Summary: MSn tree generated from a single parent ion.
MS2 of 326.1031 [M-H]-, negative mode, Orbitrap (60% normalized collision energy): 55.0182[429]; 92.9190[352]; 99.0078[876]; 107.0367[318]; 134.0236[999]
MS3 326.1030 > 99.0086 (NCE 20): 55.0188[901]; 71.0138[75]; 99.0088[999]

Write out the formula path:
C18H16NO5- -(C14H13NO2)-> C4H3O3-
Molecular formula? C18H17NO5
Any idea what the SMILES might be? COc1ccccc1Oc1ccc(N2CC(C(=O)O)CC2=O)cc1
